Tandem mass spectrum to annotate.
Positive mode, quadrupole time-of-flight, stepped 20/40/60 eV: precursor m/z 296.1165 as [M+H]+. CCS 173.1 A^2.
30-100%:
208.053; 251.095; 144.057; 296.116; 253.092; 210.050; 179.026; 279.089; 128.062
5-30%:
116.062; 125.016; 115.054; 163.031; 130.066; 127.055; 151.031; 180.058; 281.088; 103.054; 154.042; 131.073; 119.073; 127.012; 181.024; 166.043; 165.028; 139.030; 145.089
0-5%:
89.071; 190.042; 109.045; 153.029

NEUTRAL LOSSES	H3N (ammonia) to 279.089; CH3NO (formamide (or NH3 + CO)) to 251.095
FORMULA	C14H18ClN3O2
SMILES	CC(NC(=O)C1CNCC1c1ccc(Cl)cc1)C(N)=O
NAME	(2S)-2-{[(3S,4R)-4-(4-chlorophenyl)pyrrolidin-3-yl]formamido}propanamide
